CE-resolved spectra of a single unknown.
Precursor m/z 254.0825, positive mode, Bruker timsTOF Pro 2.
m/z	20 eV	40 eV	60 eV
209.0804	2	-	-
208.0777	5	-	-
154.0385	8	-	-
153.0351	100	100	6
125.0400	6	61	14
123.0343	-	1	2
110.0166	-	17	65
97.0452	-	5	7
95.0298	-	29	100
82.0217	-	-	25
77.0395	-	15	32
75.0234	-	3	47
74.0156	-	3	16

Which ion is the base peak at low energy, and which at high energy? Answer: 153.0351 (C8H6FO2+) and 95.0298 (C6H4F+), respectively.
Q: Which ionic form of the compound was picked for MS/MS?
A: [M+H]+
Q: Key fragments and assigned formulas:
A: 153.0351 C8H6FO2+, 125.0400 C7H6FO+, 110.0166 C6H3FO+, 95.0298 C6H4F+, 82.0217 C5H3F+, 75.0234 C6H3+, 74.0156 C6H2+
Q: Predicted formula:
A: C12H12FNO4
Q: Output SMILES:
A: C1CC1(NC(=O)c1ccc(F)c(OC)c1)C(=O)O
